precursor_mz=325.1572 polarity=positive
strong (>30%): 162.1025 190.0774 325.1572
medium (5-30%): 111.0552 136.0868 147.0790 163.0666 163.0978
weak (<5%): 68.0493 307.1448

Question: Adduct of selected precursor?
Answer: [M+H]+
Question: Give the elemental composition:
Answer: C17H17FN6
Question: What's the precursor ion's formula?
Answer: C17H18FN6+
Question: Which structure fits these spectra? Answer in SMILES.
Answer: Cc1ccnc(N2CCN(c3ncnc4cc(F)ccc34)CC2)n1
Question: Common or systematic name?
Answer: 7-fluoro-4-[4-(4-methylpyrimidin-2-yl)piperazin-1-yl]quinazoline
Question: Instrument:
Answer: Orbitrap ID-X
Question: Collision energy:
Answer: merged NCE 20/45/60
